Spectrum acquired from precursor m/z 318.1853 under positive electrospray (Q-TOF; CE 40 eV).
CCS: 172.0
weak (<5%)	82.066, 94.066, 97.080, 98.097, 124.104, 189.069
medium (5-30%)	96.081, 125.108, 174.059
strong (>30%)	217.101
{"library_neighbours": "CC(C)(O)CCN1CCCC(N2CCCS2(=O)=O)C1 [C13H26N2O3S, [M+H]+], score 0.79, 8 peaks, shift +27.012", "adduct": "[M+H]+", "neutral_mass": "317.1773", "candidate_formulas": "C14H25ClFN5 (-0.7 ppm), C14H27N3O3S (+2.2 ppm), C10H26F2N5O2P (-3.8 ppm), C14H24FN3O4 (+9.3 ppm); 21 CHNOPSFCl formulas within 10 ppm", "formula": "C14H27N3O3S", "fragments": "217.101 C9H17N2O2S+; 174.059 C7H12NO2S+; 125.108 C7H13N2+; 96.081 C6H10N+", "groups": "amide; tertiary amine; sulfonamide; pyrrolidine", "smiles": "C(C)(C(=O)N(CC)CC)N1CCC(N2CCCS2(=O)=O)C1"}
